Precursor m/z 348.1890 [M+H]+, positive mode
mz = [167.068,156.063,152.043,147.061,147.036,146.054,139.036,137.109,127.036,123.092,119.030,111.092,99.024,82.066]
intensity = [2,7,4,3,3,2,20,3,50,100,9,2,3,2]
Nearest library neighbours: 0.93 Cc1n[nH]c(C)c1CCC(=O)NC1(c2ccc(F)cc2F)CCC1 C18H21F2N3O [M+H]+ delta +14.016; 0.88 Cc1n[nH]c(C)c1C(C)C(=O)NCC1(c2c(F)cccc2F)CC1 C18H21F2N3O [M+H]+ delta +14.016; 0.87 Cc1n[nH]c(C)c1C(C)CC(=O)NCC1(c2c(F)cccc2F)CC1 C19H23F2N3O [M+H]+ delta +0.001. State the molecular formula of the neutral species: C19H23F2N3O. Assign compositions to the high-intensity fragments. 156.063 C8H8F2N+, 152.043 C9H6F2+, 139.036 C8H5F2+, 127.036 C7H5F2+. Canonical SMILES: Cc1nn(C)c(C)c1CCC(=O)NC1(c2ccc(F)cc2F)CCC1. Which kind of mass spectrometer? Bruker timsTOF Pro 2. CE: 60 eV. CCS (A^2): 173.1.
